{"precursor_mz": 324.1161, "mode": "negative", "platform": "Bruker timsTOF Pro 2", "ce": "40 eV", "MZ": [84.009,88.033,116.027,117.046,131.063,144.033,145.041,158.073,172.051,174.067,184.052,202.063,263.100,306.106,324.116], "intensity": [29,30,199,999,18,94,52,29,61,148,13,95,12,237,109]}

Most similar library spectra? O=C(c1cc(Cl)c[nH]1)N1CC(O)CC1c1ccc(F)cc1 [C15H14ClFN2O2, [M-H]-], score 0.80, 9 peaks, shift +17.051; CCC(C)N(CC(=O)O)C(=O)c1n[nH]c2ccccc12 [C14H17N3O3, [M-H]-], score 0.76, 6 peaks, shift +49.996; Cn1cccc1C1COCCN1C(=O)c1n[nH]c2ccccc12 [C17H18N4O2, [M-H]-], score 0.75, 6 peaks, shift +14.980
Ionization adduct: [M-H]-
How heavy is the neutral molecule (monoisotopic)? 325.1227
Which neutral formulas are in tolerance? C18H16FN3O2 (+2.2 ppm), C13H17ClFN7 (+4.9 ppm), C21H15N3O (+5.7 ppm); 46 CHNOPSFCl formulas within 10 ppm
What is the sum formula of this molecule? C18H16FN3O2
Main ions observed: 306.106 C18H13FN3O-; 202.063 C10H8N3O2-; 174.067 C9H8N3O-; 172.051 C9H6N3O-; 145.041 C8H5N2O-; 144.033 C8H4N2O-; 117.046 C7H5N2-
Index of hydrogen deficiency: 12
Proposed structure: O=C(c1n[nH]c2ccccc12)N1CC(O)CC1c1ccc(F)cc1
